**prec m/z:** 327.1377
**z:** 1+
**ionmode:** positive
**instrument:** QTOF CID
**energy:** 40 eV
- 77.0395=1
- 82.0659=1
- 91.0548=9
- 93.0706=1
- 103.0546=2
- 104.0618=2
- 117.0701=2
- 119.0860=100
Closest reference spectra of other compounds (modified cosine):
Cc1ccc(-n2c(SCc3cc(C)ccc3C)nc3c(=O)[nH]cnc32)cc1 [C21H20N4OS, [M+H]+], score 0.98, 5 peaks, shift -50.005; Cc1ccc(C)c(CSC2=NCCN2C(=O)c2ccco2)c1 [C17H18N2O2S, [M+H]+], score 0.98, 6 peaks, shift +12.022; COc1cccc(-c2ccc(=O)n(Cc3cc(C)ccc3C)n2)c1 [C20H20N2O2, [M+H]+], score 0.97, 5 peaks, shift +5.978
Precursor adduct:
[M+H]+
Candidate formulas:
C14H20FN4O2P (-1.1 ppm), C15H22N2O4S (+1.2 ppm), C15H20ClFN4O (-1.7 ppm), C13H19FN6OS (-6.4 ppm), C11H15F5N6 (+7.9 ppm); 53 CHNOPSFCl formulas within 10 ppm
What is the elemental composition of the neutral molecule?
C15H22N2O4S
Give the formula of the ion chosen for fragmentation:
C15H23N2O4S+
Propose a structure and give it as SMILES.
c1(C)cc(C)cc(CNS(=O)(=O)N2CCC(C(=O)O)CC2)c1
Compound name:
1-{[(3,5-dimethylphenyl)methyl]sulfamoyl}piperidine-4-carboxylic acid
